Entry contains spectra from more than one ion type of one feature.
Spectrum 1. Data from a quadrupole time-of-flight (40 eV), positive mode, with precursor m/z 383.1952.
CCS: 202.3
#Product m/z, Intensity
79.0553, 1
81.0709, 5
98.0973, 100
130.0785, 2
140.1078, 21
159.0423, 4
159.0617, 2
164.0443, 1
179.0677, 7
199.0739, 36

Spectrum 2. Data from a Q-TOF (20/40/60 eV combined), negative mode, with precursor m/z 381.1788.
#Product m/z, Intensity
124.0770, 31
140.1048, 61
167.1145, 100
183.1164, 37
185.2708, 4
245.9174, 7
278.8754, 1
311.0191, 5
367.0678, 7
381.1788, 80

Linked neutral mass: 382.1879 from 383.1952 as [M+H]+, 382.1861 from 381.1788 as [M-H]-
Q: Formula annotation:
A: C20H25F3N2O2
Q: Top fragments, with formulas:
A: from the [M+H]+ precursor, 199.0739 C11H10F3+, 159.0423 C8H6F3+, 140.1078 C8H14NO+, 98.0973 C6H12N+, 81.0709 C6H9+
Q: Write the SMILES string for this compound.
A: CC(=O)NC(CC1CCC1)C(=O)NC1CC(c2ccc(C(F)(F)F)cc2)C1
